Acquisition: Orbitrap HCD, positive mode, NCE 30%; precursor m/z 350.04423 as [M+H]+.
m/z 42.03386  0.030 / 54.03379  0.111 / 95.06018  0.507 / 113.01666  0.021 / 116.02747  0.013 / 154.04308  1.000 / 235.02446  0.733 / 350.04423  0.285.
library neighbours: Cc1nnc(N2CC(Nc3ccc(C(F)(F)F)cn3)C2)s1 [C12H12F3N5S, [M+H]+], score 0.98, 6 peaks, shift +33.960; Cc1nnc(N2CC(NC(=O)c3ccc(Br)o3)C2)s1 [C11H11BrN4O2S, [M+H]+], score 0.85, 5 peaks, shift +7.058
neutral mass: 349.0376
formula: C12H11ClF3N5S
precursor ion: C12H12ClF3N5S+
fragments: 235.02446 C9H7ClF3N2+; 154.04308 C6H8N3S+; 54.03379 C3H4N+
rdbe: 8
smiles: Cc1nnc(N2CC(Nc3ncc(C(F)(F)F)cc3Cl)C2)s1
